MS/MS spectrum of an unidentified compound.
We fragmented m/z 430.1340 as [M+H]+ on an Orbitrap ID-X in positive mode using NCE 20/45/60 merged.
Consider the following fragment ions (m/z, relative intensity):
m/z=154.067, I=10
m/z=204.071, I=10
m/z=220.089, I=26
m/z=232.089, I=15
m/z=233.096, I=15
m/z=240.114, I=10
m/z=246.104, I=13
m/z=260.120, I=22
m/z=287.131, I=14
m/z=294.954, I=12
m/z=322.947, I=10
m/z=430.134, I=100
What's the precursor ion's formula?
C20H21FN5O3S+
m/z 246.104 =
C13H13FN3O+
Molecular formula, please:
C20H20FN5O3S
functional_groups:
methoxy; aniline nitrogen; sulfonamide; benzene ring; pyridine; piperazine; pyrimidine
Suggested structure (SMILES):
COc1ccc(-c2ncnc(N3CCN(S(=O)(=O)c4cccnc4)CC3)c2F)cc1
